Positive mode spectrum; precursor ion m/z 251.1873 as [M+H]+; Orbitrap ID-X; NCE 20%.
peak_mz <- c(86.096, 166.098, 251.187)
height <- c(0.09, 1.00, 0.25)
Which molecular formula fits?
C13H22N4O
Compound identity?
3-cyclopropyl-3-ethyl-1-(1-ethyl-3,5-dimethyl-1H-pyrazol-4-yl)urea
What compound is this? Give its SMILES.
CCN(C(=O)Nc1c(C)nn(CC)c1C)C1CC1
